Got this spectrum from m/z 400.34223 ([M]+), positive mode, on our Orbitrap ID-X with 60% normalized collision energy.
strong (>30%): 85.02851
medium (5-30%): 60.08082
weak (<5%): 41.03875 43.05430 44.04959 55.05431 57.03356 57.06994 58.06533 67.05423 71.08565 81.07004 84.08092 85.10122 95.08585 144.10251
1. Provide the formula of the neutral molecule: C23H46NO4+
2. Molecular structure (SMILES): CCCCCCCCCCCCCCCC(=O)OC(CC(=O)O)C[N+](C)(C)C
3. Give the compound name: Palmitoylcarnitine
